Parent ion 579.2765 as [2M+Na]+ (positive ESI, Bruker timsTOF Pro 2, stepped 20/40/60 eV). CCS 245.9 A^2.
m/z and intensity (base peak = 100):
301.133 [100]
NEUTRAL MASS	278.1431
FORMULA	C15H19FN2O2
FRAGMENTS	301.133 C15H19FN2NaO2+
RDBE	7
